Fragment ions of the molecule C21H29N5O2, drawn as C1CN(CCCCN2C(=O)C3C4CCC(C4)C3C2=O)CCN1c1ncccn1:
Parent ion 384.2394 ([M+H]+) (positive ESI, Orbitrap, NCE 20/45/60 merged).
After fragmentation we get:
strong (>30%): 122.071 [C6H8N3+] 384.239 [C21H30N5O2+]
medium (5-30%): 148.087 [C8H10N3+] 150.103 [C8H12N3+] 166.086 [C9H12NO2+] 178.086 [C10H12NO2+] 220.133 [C13H18NO2+] 263.175 [C15H23N2O2+]
